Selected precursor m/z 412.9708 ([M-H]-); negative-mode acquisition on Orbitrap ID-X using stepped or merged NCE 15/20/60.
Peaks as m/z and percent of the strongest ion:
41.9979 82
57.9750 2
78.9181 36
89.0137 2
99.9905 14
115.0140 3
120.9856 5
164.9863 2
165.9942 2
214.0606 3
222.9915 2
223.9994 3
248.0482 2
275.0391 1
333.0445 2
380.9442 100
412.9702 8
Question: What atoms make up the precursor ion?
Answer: C14H11BrFN4O3S-
Question: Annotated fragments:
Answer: 380.9442 C13H7BrFN4O2S-; 115.0140 C3H3N2O3-; 99.9905 C2N2O3-; 78.9181 Br-; 41.9979 CNO-
Question: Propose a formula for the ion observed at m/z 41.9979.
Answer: CNO-
Question: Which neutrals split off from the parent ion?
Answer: CH4O (methanol) to 380.9442
Question: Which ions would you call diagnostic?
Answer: 78.9181 = bromide, 41.9979 = cyanate
Question: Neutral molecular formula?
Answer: C14H12BrFN4O3S
Question: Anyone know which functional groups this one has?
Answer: amide; methoxy; carbamate; thioether; benzene ring; pyrimidine; aryl fluoride
Question: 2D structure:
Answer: COC(=O)NNC(=O)c1nc(SCc2ccc(F)cc2)ncc1Br
